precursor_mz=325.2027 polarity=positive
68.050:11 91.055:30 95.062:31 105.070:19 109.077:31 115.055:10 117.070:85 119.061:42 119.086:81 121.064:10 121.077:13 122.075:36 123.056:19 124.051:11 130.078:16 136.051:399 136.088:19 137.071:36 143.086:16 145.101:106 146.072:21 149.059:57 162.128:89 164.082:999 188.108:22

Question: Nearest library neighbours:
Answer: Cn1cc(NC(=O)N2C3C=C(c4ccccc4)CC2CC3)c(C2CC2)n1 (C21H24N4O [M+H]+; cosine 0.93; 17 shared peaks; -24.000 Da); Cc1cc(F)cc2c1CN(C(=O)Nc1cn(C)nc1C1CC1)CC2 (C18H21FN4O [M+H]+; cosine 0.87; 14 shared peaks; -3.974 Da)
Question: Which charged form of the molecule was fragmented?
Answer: [M+H]+
Question: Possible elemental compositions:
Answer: C16H33FOS2 (-0.8 ppm), C19H24N4O (+1.3 ppm), C13H26F2N4O3 (-5.8 ppm); 24 CHNOPSFCl formulas within 10 ppm
Question: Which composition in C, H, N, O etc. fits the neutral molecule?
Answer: C19H24N4O
Question: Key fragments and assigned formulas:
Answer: 164.082 C8H10N3O+, 145.101 C11H13+, 136.051 C6H6N3O+
Question: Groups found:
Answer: urea; benzene ring; pyrazole
Question: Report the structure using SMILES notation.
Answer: Cn1cc(NC(=O)N2CCCc3ccccc3CC2)c(C2CC2)n1
Question: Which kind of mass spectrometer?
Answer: Bruker timsTOF Pro 2
Question: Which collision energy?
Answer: 40 eV
Question: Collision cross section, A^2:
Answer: 179.6
